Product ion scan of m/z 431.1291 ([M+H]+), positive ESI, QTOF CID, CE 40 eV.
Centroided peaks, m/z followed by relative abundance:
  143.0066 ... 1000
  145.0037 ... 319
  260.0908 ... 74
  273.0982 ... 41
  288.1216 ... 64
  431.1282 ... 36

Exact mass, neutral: 430.1208. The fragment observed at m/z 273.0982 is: C13H13N4O3+. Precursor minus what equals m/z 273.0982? C8H8ClF. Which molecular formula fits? C21H20ClFN4O3. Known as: 6-[(2-chloro-4-fluorophenyl)methyl]-8,9-dimethoxy-2-propyl-5H,6H-[1,2,4]triazolo[1,5-c]quinazolin-5-one. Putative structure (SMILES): CCCc1nc2c3cc(OC)c(OC)cc3n(Cc3ccc(F)cc3Cl)c(=O)n2n1.
